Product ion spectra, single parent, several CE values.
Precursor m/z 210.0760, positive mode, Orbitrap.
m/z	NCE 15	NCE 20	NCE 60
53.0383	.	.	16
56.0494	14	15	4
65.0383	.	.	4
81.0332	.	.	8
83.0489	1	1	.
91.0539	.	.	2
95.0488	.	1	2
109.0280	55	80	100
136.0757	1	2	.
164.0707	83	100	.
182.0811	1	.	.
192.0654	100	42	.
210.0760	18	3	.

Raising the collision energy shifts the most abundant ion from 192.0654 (C10H10NO3+) to 109.0280 (C6H5O2+).
Adduct: [M+H]+
Formula: C10H11NO4
Smiles: c1coc(C(=O)NC2(C(=O)O)CC2)c1C
